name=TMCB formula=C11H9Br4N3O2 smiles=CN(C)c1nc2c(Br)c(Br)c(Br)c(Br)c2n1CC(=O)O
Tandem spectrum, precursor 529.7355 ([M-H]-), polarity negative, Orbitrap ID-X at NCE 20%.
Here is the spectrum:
# mz | int | Ion
78.9185 | 71.8 | Br-
442.7024 | 70.5 | C8H3Br4N2-
471.7288 | 100.0 | C9H6Br4N3-
